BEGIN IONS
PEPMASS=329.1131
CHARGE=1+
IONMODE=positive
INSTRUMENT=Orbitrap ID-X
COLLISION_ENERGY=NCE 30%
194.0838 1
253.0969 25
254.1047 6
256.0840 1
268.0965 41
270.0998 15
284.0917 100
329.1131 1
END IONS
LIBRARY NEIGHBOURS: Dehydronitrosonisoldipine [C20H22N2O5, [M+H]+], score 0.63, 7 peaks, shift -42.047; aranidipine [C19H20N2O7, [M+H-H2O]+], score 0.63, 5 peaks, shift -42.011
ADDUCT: [M+H-H2O]+
FORMULA: C17H18N2O6
PRECURSOR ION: C17H17N2O5+
CLASS: Hydropyridines
NAME: nifedipine
SMILES: c1ccc(C2C(C(=O)OC)=C(C)NC(C)=C2C(=O)OC)c([N+](=O)[O-])c1
